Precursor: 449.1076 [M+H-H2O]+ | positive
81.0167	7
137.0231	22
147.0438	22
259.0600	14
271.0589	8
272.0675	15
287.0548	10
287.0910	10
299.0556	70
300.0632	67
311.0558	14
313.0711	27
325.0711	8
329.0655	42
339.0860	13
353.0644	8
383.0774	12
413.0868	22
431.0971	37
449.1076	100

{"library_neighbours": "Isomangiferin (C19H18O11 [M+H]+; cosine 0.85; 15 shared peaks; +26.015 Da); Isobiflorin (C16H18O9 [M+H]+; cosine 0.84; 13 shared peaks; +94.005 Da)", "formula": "C21H22O12", "fragments": "431.0971 C21H19O10+, 329.0655 C17H13O7+, 313.0711 C17H13O6+, 300.0632 C16H12O6+, 299.0556 C16H11O6+", "neutral_losses": "H2O (water) to 431.0971", "class": "Phenylpropanoids and polyketides > Tannins > Hydrolyzable tannins", "smiles": "COc1cc(C(=O)O)ccc1OC1OC(COC(=O)c2ccc(O)c(O)c2)C(O)C(O)C1O", "instrument": "Orbitrap ID-X", "collision_energy": "merged NCE 20/60"}
